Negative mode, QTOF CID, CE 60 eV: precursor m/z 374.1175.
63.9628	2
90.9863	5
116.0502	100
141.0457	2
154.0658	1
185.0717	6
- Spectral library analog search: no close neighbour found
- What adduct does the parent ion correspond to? [M-H]-
- Give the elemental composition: C18H21N3O4S
- What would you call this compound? 3-[4-(1H-indole-2-carbonyl)piperazine-1-carbonyl]-1lambda6-thiolane-1,1-dione
- Inferred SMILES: O=C(c1cc2ccccc2[nH]1)N1CCN(C(=O)C2CCS(=O)(=O)C2)CC1
